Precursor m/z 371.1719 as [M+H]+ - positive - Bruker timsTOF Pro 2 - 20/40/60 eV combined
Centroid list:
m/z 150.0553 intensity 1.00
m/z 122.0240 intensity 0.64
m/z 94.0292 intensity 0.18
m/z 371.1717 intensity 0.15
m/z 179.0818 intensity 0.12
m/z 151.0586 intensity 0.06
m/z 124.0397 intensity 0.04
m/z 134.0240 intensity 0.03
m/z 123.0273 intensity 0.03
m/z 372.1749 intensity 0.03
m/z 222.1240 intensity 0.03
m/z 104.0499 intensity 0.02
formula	C19H22N4O4
smiles	CCOc1ncccc1C(=O)N1CC2CC1C2c1ocnc1C(=O)N(C)C
